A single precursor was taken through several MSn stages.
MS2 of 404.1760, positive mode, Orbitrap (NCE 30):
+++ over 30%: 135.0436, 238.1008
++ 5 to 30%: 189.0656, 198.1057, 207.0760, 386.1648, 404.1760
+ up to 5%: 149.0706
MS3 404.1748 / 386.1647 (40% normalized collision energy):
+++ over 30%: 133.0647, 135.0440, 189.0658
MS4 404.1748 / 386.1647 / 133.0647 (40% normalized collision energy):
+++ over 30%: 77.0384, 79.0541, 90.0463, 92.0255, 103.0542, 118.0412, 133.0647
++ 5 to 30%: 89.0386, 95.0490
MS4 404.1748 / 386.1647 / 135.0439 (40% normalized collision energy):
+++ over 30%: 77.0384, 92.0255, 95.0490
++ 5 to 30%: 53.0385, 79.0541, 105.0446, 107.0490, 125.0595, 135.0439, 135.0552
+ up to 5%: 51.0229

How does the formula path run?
C19H26N5O3S+, minus H2O gives C19H24N5O2S+, minus C11H17N5S gives C8H7O2+
Adduct	[M+H]+
Formula	C19H25N5O3S
Name	2-[(5-cyclohexyl-4-methyl-4H-1,2,4-triazol-3-yl)sulfanyl]-N'-(4-methoxybenzoyl)acetohydrazide
Smiles	O=C(CSc1nnc(C2CCCCC2)n1C)NNC(=O)c1ccc(OC)cc1
